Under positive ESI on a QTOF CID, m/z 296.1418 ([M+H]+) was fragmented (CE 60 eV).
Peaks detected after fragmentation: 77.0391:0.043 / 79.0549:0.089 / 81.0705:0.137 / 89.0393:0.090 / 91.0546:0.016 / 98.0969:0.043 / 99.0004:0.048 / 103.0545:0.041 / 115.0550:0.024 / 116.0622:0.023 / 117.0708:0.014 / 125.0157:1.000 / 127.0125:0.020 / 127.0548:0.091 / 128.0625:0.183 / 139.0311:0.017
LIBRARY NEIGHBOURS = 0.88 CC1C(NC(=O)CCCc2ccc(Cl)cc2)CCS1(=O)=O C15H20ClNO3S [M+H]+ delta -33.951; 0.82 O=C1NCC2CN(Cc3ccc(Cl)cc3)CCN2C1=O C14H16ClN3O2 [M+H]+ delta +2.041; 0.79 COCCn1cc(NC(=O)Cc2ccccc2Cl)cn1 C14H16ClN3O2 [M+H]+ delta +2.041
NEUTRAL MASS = 295.1339
CANDIDATE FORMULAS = C11H19F2N3O4 (+0.5 ppm), C16H22ClNO2 (+2.1 ppm), C10H17N9S (+6.0 ppm); 24 CHNOPSFCl formulas within 10 ppm
FORMULA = C16H22ClNO2
FRAGMENTS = 128.0625 C10H8+, 127.0548 C10H7+, 125.0157 C7H6Cl+, 89.0393 C7H5+, 81.0705 C6H9+
NAME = 4-(4-chlorophenyl)-N-[(2-hydroxycyclopentyl)methyl]butanamide
SMILES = O=C(CCCc1ccc(Cl)cc1)NCC1CCCC1O
